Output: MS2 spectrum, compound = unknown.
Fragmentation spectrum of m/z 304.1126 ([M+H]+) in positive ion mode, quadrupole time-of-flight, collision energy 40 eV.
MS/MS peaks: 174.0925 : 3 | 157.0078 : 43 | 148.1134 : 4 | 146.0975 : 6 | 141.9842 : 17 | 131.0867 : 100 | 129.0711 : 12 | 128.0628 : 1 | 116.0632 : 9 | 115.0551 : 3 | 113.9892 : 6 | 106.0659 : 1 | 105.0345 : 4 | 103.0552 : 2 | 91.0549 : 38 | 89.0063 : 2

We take [M+H]+, so the intact neutral weighs 304.1126 - 1.0073 = 303.1053 Da.
Mass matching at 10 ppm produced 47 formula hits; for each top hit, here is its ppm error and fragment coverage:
C12H18FN3O3S +0.1 ppm, 100%
C9H19F2N3O4S -3.7 ppm, 100%
C15H17N3O2S +3.9 ppm, 100%
Product-ion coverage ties C15H17N3O2S with C12H18FN3O3S; formula assigned as C15H17N3O2S (+3.9 ppm, RDBE 9).
Fragment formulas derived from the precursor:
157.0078 C5H5N2O2S+, loss of C10H13N
148.1134 C10H14N+, loss of C5H4N2O2S
146.0975 C10H12N+, loss of C5H6N2O2S
141.9842 C4H2N2O2S+, loss of C11H16N
131.0867 C10H11+, loss of C5H7N3O2S
129.0711 C10H9+, loss of C5H9N3O2S
116.0632 C9H8+, loss of C6H10N3O2S
113.9892 C3H2N2OS+, loss of C12H16NO
91.0549 C7H7+, loss of C8H11N3O2S; benzyl/tropylium
Final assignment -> N-(5-methoxy-1,3-thiazol-2-yl)-3-phenylpyrrolidine-1-carboxamide, C15H17N3O2S, COc1cnc(NC(=O)N2CCC(c3ccccc3)C2)s1
